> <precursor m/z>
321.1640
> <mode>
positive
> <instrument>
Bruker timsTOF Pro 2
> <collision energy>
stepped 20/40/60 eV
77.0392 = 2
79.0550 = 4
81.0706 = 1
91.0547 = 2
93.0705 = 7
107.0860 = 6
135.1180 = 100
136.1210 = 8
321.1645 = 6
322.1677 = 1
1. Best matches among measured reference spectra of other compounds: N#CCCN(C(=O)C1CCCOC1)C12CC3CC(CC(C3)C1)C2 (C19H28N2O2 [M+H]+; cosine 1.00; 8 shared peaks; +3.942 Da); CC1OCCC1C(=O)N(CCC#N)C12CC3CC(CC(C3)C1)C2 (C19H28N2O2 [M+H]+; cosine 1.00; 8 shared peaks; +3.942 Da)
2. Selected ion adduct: [M+H]+
3. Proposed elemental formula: C17H24N2O2S
4. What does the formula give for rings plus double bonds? 7
5. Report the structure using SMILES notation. Cc1cc(NC(=O)C(C)SC23CC4CC(CC(C4)C2)C3)no1
